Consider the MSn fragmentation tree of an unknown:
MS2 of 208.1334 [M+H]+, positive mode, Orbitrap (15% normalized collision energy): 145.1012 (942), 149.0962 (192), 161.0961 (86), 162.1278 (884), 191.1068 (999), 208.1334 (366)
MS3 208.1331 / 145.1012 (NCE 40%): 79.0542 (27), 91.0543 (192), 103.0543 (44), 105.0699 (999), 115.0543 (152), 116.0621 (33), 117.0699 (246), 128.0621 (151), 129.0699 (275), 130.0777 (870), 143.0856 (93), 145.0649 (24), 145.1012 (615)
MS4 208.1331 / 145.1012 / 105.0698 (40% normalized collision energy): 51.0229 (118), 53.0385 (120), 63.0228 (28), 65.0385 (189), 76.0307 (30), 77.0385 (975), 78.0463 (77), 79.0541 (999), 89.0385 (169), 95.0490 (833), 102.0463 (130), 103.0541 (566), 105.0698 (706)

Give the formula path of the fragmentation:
C12H18NO2+, minus CH5NO2 gives C11H13+, minus C3H4 gives C8H9+
FORMULA: C12H17NO2
CLASS: Organic acids and derivatives / Carboxylic acids and derivatives
SMILES: Cc1cc(C)c(CC(N)C(=O)O)c(C)c1
NAME: 2-Amino-3-(2,4,6-trimethylphenyl)propanoic acid
